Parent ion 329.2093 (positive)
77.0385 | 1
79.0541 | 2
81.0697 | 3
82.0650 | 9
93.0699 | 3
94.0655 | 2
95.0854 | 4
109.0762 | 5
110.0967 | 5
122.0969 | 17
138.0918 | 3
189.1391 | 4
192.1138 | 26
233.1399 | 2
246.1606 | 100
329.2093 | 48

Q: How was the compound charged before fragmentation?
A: [M+H]+
Q: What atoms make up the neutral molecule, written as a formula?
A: C17H24N6O
Q: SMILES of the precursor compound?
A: Cn1ncnc1CN1CC2CCCC2(c2nc(CC3CC3)no2)C1
Q: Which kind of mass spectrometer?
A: Bruker timsTOF Pro 2
Q: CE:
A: 20/40/60 eV combined
Q: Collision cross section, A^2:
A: 177.8
